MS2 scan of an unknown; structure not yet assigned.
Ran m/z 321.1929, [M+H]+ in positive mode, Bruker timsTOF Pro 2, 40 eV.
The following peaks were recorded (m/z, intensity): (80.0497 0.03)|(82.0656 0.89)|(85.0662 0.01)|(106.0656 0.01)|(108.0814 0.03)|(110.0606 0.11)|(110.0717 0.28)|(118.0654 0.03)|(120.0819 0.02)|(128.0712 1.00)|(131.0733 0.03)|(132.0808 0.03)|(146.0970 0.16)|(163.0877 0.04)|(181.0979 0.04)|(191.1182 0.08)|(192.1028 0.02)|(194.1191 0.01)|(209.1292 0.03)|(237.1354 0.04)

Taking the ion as [M+H]+, the neutral mass is 321.1929 - 1.0073 = 320.1856 Da.
The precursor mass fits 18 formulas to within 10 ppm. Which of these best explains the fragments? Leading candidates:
C9H24N10OS +0.3 ppm, 87%
C16H24N4O3 +2.4 ppm, 100%
C10H25N8O2P +5.7 ppm, 91%
C9H21FN10O2 +7.3 ppm, 97%
C11H22F2N8O -8.9 ppm, 87%
best_formula=C16H24N4O3 ppm_error=+2.4 rdbe=7
Explained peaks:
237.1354 C11H17N4O2+, loss of C5H8O
146.0970 C10H12N+, loss of C6H13N3O3
128.0712 C6H10NO2+, loss of C10H15N3O
110.0717 C5H8N3+, loss of C11H17NO3
110.0606 C6H8NO+, loss of C10H17N3O2
108.0814 C7H10N+, loss of C9H15N3O3
82.0656 C5H8N+, loss of C11H17N3O3
Record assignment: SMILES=CC(C)CC(=O)NC1CC(C(=O)O)CC1n1cc(C2CC2)nn1; formula=C16H24N4O3
